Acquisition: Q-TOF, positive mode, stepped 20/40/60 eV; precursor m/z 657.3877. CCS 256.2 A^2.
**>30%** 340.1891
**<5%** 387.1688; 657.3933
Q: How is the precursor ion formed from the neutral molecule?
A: [2M+Na]+
Q: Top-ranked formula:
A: C19H27NO3
Q: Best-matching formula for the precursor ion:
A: C38H54N2NaO6+
Q: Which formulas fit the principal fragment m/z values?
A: 340.1891 C19H27NNaO3+
